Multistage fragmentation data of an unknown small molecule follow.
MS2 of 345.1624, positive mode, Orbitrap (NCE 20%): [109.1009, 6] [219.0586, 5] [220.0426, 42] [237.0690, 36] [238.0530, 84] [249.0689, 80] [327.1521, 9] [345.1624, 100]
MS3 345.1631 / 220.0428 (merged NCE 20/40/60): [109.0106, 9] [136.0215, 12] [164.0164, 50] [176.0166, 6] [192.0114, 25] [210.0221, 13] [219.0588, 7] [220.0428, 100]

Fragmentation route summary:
C19H25N2O2S+, minus C8H15N gives C11H10NO2S+
Question: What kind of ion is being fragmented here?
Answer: [M+H]+
Question: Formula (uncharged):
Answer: C19H24N2O2S
Question: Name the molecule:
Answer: N-[2-(CYCLOHEX-1-EN-1-YL)ETHYL]-5-ETHYL-2-METHYL-4-OXO-4H,5H-THIENO[3,2-C]PYRIDINE-3-CARBOXAMIDE
Question: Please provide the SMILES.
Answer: CCn1ccc2sc(C)c(C(=O)NCCC3=CCCCC3)c2c1=O
